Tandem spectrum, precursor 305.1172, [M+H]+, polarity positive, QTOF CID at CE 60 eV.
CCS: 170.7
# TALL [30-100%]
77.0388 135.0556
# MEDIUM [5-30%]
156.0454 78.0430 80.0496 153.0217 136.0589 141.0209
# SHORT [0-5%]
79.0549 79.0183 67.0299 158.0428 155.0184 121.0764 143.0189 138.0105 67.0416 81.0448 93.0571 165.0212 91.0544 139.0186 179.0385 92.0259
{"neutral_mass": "304.1091", "precursor_ion": "C15H18ClN4O+", "fragments": "153.0217 C7H6ClN2+, 135.0556 C7H7N2O+, 77.0388 C6H5+", "diagnostic_ions": "77.0388 = phenyl", "formula": "C15H17ClN4O", "rdbe": "9", "groups": "amide; aniline nitrogen; benzene ring; pyrazole; aryl chloride", "smiles": "CN(C)c1c(Cl)cccc1NC(=O)c1cc(C2CC2)[nH]n1", "name": "N-[3-chloro-2-(dimethylamino)phenyl]-5-cyclopropyl-1H-pyrazole-3-carboxamide"}
